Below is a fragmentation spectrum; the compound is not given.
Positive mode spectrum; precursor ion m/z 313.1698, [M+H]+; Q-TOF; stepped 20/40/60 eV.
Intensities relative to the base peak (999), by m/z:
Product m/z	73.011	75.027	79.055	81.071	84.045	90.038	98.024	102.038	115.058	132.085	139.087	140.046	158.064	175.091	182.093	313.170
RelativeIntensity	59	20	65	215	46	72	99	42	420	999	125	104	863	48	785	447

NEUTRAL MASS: 312.1620
PRECURSOR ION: C14H25N4O2S+
FRAGMENTS: 182.093 C8H12N3O2+, 158.064 C7H12NOS+, 140.046 C5H6N3O2+, 139.087 C7H11N2O+, 132.085 C6H14NS+, 115.058 C6H11S+, 90.038 C3H8NS+, 81.071 C6H9+
FORMULA: C14H24N4O2S
RDBE: 5
GROUPS: urea, thioether
SMILES: CC1CN(C(=O)NCCc2nc(C(C)C)no2)CC(C)S1
